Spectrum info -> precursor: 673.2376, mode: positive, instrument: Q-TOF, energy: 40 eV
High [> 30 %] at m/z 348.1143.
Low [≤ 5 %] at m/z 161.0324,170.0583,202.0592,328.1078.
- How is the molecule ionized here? [2M+Na]+
- What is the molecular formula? C15H17F2N3O3
- Can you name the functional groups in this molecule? amide, tertiary amine, benzene ring
- Enter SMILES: Cc1cc(NC(=O)CN(C)Cc2ccccc2OC(F)F)no1
